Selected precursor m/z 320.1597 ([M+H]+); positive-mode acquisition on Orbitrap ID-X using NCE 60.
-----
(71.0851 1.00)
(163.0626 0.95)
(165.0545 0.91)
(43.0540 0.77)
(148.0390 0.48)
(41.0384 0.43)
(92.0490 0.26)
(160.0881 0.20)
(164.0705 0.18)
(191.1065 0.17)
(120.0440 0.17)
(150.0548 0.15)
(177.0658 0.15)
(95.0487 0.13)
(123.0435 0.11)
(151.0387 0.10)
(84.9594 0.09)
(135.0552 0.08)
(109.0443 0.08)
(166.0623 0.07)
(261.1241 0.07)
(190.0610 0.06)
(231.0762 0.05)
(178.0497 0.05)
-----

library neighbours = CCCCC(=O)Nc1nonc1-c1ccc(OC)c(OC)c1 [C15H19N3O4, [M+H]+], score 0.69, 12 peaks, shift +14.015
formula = C16H21N3O4
precursor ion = C16H22N3O4+
fragments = 71.0851 C5H11+, 43.0540 C3H7+, 41.0384 C3H5+
smiles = N(C(=O)C(CC)CC)c1nonc1-c1ccc(OC)c(OC)c1
name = N-[4-(3,4-dimethoxyphenyl)-1,2,5-oxadiazol-3-yl]-2-ethylbutanamide
